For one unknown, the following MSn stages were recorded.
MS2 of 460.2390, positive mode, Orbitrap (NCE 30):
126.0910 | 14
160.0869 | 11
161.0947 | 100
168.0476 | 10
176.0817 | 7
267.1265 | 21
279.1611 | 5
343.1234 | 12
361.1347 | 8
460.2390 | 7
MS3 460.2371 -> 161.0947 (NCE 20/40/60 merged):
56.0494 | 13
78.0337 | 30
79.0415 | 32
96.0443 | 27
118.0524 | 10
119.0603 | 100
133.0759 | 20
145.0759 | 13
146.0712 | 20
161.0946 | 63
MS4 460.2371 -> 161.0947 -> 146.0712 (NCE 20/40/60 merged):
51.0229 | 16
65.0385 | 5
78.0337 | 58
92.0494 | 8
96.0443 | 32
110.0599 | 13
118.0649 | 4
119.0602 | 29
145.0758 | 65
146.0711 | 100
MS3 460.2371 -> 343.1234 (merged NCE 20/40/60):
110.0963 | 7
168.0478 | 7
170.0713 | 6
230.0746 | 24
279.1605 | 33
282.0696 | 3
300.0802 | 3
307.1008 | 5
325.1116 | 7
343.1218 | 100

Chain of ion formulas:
C23H34N5O3S+ -(C14H23N2O3S)-> C9H11N3+ -(CH3)-> C8H8N3+
C23H34N5O3S+ -(C6H15NO)-> C17H19N4O2S+
{"adduct": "[M+H]+", "formula": "C23H33N5O3S", "smiles": "Cc1c(C(=O)N2CCC(C)CC2)c(S(=O)(=O)N2CCN(c3ccccn3)CC2)c(C)n1C", "name": "1-(PYRIDIN-2-YL)-4-{[1,2,5-TRIMETHYL-4-(4-METHYLPIPERIDINE-1-CARBONYL)-1H-PYRROL-3-YL]SULFONYL}PIPERAZINE"}
